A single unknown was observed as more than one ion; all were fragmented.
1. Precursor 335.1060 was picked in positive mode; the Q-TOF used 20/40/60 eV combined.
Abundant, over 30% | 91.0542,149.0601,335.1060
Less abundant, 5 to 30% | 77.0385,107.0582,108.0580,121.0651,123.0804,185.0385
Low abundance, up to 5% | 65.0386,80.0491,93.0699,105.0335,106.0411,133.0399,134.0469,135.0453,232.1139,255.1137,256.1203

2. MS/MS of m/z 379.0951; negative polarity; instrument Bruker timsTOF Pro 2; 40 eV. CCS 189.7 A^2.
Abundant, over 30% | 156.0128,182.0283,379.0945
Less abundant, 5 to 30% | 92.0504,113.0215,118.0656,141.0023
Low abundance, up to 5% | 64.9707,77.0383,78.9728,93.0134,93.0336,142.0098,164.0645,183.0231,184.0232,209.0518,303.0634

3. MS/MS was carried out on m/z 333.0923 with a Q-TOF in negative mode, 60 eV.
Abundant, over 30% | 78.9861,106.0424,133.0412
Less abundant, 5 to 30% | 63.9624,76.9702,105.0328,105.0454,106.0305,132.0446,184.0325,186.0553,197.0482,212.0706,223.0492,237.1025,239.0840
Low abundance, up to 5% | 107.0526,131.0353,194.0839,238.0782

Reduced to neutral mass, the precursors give 334.0987 from 335.1060 as [M+H]+; 334.0969 from 379.0951 as [M+HCOO]-; 334.0996 from 333.0923 as [M-H]-.
formula: C16H18N2O4S
fragments: from the [M-H]- precursor, 133.0412 C7H5N2O-, 106.0424 C7H6O-, 78.9861 CH3O2S-, 76.9702 CHO2S-, 63.9624 O2S-
smiles: COc1cc(C(=O)Nc2ccc(NS(C)(=O)=O)cc2)ccc1C
